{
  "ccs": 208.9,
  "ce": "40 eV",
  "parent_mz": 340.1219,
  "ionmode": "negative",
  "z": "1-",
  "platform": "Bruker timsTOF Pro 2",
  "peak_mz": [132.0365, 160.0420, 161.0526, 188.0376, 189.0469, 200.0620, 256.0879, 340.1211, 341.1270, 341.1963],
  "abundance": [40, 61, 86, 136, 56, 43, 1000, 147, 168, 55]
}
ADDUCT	[M-H]-
FORMULA	C17H16FN5O2
SMILES	Cc1noc(C2CCN(C(=O)c3c[nH]nc3-c3ccc(F)cc3)C2)n1
NAME	5-{1-[3-(4-fluorophenyl)-1H-pyrazole-4-carbonyl]pyrrolidin-3-yl}-3-methyl-1,2,4-oxadiazole
